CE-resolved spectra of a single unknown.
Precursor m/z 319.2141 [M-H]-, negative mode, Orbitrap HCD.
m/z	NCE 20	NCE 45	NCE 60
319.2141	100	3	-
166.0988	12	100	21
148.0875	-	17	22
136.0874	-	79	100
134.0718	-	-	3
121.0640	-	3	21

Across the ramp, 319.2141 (C17H27N4O2-) is the base peak at the low end and 136.0874 (C7H10N3-) at the high end.
fragments: 166.0988 C8H12N3O-, 148.0875 C8H10N3-, 136.0874 C7H10N3-, 121.0640 C6H7N3-
formula: C17H28N4O2
smiles: O=C(Cc1nc(C2CCOCC2)n[nH]1)NCCCC1CCCC1
